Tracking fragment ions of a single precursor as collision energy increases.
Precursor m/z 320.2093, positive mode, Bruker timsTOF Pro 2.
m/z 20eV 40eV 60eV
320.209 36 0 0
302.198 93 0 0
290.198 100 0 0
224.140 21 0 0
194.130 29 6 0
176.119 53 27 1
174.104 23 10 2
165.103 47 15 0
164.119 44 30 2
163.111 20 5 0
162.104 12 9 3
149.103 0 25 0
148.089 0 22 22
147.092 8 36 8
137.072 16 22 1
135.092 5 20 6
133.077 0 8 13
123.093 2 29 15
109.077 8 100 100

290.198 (C15H24N5O+) dominates at low energy and 109.077 (C6H9N2+) at high energy.
Which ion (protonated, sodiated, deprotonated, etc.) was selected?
[M+H]+
What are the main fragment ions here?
302.198 C16H24N5O+; 290.198 C15H24N5O+; 224.140 C11H18N3O2+; 194.130 C10H16N3O+; 176.119 C10H14N3+; 174.104 C10H12N3+; 165.103 C9H13N2O+; 164.119 C9H14N3+
What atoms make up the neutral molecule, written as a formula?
C16H25N5O2
Structure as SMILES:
CCCCc1noc(CNC2CCOC2c2cnn(C)c2C)n1
